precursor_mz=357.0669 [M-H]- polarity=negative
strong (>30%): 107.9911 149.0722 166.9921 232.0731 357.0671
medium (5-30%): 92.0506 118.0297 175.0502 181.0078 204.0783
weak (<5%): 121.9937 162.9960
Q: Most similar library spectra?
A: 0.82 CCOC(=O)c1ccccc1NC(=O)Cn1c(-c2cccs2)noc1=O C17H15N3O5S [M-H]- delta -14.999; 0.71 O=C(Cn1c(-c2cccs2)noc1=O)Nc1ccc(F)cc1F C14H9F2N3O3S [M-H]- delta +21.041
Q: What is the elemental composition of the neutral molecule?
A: C16H14N4O4S
Q: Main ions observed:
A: 204.0783 C10H10N3O2-; 181.0078 C7H5N2O2S-; 166.9921 C6H3N2O2S-; 149.0722 C8H9N2O-; 118.0297 C7H4NO-; 92.0506 C6H6N-
Q: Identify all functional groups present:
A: amide, benzene ring, thiophene
Q: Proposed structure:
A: CNC(=O)c1ccc(NC(=O)Cn2c(-c3cccs3)noc2=O)cc1
Q: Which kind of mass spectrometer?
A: Bruker timsTOF Pro 2
Q: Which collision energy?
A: 20/40/60 eV combined
Q: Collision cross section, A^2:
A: 185.1
